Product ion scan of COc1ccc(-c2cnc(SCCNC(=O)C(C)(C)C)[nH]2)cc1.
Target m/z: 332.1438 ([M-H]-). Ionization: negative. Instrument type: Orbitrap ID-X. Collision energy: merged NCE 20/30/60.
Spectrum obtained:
41.9979	3	CNO-
57.9750	14
100.0760	6	C5H10NO-
118.0290	21
135.9983	2
162.0008	7
189.0118	40	C9H5N2OS-
190.0196	91	C9H6N2OS-
204.0354	8	C10H8N2OS-
205.0429	100	C10H9N2OS-
216.0355	4	C11H8N2OS-
231.0589	7	C12H11N2OS-
317.1192	9	C16H19N3O2S-
332.1418	69	C17H22N3O2S-
